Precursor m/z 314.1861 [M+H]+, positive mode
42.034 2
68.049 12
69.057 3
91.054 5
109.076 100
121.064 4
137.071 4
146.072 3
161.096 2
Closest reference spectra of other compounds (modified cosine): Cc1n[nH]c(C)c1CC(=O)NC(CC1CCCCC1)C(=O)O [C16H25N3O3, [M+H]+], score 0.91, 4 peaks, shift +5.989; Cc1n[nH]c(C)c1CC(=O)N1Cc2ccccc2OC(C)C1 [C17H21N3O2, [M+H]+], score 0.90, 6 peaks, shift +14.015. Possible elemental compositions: C18H23N3O2 (-0.6 ppm), C15H27ClF3N (+1.3 ppm), C11H23N9S (-2.8 ppm), C13H23F4N3O (+3.5 ppm), C11H20FN9O (+4.3 ppm); 13 CHNOPSFCl formulas within 5 ppm. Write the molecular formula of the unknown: C18H23N3O2. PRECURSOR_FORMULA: C18H24N3O2+. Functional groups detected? amide; methoxy; benzene ring; pyrrolidine; pyrazole. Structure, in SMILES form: COc1ccc(C2CCN(C(=O)Cc3c(C)n[nH]c3C)C2)cc1. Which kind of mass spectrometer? Orbitrap ID-X. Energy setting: NCE 60.
